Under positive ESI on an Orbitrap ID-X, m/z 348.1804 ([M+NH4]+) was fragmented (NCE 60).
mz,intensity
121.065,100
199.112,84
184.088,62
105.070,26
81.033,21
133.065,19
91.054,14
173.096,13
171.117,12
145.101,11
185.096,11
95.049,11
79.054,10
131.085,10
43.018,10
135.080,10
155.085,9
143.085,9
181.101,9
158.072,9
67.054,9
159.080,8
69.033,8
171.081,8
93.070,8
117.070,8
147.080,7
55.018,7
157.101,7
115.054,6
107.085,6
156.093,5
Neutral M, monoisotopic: 330.1467
Candidate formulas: C19H22O5 (-0.5 ppm), C12H28ClN2O4P (-2.9 ppm), C12H19FN6O4 (+4.2 ppm), C20H18N4O (-4.5 ppm), C9H24Cl2N8O (+4.7 ppm); 26 CHNOPSFCl formulas within 5 ppm
From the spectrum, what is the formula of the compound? C19H22O5
Formula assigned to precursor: C19H26NO5+
Fragmentation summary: 199.112 C14H15O+, 184.088 C13H12O+, 121.065 C8H9O+, 105.070 C8H9+, 81.033 C5H5O+
Predicted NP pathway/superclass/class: Terpenoids > Diterpenoids
SMILES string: CC1=CC(=O)CC2C1(O)CCC(C)C21CC(c2ccoc2)OC1=O
Which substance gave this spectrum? 5'-(furan-3-yl)-4a-hydroxy-4,7-dimethylspiro[5,6,7,8a-tetrahydro-1H-naphthalene-8,3'-oxolane]-2,2'-dione
Found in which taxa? Croton schiedeanus
